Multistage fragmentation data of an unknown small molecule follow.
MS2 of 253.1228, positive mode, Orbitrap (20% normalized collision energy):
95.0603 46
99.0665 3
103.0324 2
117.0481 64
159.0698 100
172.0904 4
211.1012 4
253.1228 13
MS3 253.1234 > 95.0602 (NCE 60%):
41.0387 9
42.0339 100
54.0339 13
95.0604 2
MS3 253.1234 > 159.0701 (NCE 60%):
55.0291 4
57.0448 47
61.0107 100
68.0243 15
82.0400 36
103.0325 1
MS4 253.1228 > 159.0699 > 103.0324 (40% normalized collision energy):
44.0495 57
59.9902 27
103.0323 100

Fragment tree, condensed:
C10H17N6S+ -(C5H10N4S)-> C5H7N2+
C10H17N6S+ -(C5H6N2)-> C5H11N4S+ -(C2H4N2)-> C3H7N2S+
1. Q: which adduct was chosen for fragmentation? [M+H]+
2. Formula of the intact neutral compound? C10H16N6S
3. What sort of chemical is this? Organoheterocyclic compounds > Azoles > Imidazoles
4. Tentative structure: CN=C(NC#N)NCCSCc1nc[nH]c1C
5. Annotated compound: cimetidine
